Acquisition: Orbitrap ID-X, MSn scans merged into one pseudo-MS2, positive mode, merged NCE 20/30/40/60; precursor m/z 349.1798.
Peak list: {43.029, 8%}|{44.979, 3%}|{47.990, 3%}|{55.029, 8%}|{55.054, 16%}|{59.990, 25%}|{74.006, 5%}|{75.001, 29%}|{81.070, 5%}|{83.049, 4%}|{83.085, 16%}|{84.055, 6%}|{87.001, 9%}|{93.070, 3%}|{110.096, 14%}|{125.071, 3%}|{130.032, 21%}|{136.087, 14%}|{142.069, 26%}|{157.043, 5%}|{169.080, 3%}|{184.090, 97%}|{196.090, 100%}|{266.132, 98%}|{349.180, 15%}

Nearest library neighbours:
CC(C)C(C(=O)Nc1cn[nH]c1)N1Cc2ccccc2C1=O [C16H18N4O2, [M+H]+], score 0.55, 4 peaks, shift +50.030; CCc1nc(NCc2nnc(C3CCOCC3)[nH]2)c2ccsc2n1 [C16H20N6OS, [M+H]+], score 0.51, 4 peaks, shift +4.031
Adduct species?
[M+H]+
What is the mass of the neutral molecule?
348.1732
Formulas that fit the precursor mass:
C21H26F2S (+0.6 ppm), C16H24N6OS (-2.0 ppm), C11H27F2N4O4P (-3.7 ppm); 25 CHNOPSFCl formulas within 5 ppm
Anyone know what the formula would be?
C16H24N6OS
Main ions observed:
266.132 C13H20N3OS+, 196.090 C9H14N3S+, 184.090 C8H14N3S+
What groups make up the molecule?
alcohol, piperidine
Give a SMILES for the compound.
Cn1ncnc1C1(O)CCN(c2nc(C3CCCCC3)ns2)CC1
